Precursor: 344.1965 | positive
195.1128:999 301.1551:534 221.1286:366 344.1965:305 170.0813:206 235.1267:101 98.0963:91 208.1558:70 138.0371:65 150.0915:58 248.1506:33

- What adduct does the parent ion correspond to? [M+H]+
- Mass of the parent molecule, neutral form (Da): 343.1896
- Provide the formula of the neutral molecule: C19H25N3O3
- Which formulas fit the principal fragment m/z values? 301.1551 C17H21N2O3+; 221.1286 C12H17N2O2+; 195.1128 C10H15N2O2+
- Translate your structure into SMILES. c1(OC)ccccc1N1CCN(C(=O)c2nc(C(C)C)oc2C)CC1
- Best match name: 1-(2-METHOXYPHENYL)-4-[5-METHYL-2-(PROPAN-2-YL)-1,3-OXAZOLE-4-CARBONYL]PIPERAZINE
- MS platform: Orbitrap ID-X
- Collision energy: NCE 30%
